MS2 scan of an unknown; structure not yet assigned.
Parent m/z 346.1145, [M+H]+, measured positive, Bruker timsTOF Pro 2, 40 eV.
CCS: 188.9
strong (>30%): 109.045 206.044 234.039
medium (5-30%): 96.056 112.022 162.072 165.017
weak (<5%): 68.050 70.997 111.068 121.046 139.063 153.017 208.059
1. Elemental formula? C16H16FN5OS
2. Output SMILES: Cc1nc(Cc2ccc(F)cc2)sc1C(=O)NCc1ncn(C)n1
